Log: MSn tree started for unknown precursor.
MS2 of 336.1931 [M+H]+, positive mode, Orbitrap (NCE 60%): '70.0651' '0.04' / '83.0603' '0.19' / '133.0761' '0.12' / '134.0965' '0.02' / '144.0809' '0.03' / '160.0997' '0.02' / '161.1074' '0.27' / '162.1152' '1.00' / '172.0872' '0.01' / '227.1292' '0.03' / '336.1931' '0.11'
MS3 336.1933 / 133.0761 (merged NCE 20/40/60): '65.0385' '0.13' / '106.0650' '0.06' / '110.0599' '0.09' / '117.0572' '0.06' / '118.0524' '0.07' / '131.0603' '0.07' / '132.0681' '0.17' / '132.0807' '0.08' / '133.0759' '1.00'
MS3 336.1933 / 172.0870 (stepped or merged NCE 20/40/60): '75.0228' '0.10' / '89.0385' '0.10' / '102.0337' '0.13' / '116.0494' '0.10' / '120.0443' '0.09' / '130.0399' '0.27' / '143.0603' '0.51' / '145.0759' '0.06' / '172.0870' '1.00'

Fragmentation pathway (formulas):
C18H22N7+, minus C10H13N5 gives C8H9N2+
Question: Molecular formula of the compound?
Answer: C18H21N7
Question: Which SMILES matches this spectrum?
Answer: Cc1nccn1-c1cc(NCc2ccnc(N3CCCC3)c2)ncn1
